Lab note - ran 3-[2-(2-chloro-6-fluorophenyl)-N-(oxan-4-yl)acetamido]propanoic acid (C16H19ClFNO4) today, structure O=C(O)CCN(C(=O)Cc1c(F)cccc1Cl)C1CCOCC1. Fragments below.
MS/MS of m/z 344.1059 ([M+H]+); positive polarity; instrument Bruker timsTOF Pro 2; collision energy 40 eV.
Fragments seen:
70.0657 : 2 (C4H8N+); 84.0450 : 4 (C4H6NO+); 85.0652 : 5 (C5H9O+); 90.0551 : 4 (C3H8NO2+); 102.0554 : 9 (C4H8NO2+); 114.0917 : 17 (C6H12NO+); 143.0064 : 100 (C7H5ClF+); 174.1129 : 9 (C8H16NO3+); 188.0277 : 5 (C8H8ClFNO+); 200.0278 : 2 (C9H8ClFNO+); 202.0433 : 4 (C9H10ClFNO+); 242.0398 : 2 (C11H10ClFNO2+)
